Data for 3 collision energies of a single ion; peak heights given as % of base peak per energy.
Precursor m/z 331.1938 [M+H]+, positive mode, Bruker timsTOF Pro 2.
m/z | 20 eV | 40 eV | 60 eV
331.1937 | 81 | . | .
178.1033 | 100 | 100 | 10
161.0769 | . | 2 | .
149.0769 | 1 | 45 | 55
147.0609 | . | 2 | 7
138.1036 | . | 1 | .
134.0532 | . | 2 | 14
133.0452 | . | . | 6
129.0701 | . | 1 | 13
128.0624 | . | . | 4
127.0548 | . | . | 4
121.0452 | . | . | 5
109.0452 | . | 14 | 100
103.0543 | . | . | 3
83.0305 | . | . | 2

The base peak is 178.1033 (C11H13FN+) when the collision energy is low and 109.0452 (C7H6F+) when it is high.
Chemical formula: C18H23FN4O
Can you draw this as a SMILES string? Cc1nn(C)c(C)c1NC(=O)CN1CCC(c2cccc(F)c2)C1
